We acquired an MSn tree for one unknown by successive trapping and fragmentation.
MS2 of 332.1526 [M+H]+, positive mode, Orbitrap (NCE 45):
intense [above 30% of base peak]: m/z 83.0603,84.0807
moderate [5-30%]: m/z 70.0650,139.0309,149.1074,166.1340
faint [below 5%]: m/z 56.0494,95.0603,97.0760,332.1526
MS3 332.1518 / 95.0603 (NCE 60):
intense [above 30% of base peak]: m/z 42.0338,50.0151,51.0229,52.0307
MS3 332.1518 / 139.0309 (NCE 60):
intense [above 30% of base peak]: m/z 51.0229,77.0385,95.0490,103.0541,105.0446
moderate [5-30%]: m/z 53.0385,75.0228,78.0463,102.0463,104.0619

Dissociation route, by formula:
C18H23ClN3O+, minus C13H16ClNO gives C5H7N2+
C18H23ClN3O+, minus C10H15N3O gives C8H8Cl+
- Which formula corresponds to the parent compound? C18H22ClN3O
- Annotation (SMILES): Cn1nccc1C1CCCCN1C(=O)CCc1cccc(Cl)c1
